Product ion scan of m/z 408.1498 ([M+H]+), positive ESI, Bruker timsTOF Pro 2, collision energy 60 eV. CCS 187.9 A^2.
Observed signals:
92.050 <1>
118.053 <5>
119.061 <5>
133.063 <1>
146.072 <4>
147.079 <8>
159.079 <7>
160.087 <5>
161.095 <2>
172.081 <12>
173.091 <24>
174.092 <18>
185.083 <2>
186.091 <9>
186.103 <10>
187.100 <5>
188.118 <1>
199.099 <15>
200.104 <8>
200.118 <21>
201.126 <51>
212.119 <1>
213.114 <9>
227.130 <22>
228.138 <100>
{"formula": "C21H21N5O2S", "smiles": "N#Cc1ccc(CS(=O)(=O)Nc2cccc(-c3nnc4n3CCCCC4)c2)cc1"}
